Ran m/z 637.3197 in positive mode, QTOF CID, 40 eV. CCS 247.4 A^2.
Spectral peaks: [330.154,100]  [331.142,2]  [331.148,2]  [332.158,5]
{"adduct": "[2M+Na]+", "neutral_mass": "307.1644", "formula": "C14H21N5O3"}
